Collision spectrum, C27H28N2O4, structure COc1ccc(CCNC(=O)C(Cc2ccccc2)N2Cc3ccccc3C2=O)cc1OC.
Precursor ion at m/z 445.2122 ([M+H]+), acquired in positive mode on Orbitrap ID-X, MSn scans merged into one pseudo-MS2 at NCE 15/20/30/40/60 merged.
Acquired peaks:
30-100%: [91.0541 103.0541 105.0697 236.1067]
5-30%: [51.0229 65.0384 77.0384 79.0541 89.0384 130.0650 134.0599 158.0599 218.0963 264.1014]
0-5%: [95.0490 116.0493]
